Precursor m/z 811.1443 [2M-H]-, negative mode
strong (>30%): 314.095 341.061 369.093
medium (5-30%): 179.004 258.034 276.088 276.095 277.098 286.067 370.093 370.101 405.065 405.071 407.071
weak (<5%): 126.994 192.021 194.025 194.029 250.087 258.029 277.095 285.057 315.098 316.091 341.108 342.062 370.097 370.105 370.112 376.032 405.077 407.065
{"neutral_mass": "406.0754", "formula": "C19H19ClN2O4S", "smiles": "C1(NC(=O)c2ccc(Cl)c(S(=O)(=O)NC3CC3)c2)CCOc2ccccc21", "instrument": "Bruker timsTOF Pro 2", "collision_energy": "60 eV", "ccs": "253.6"}
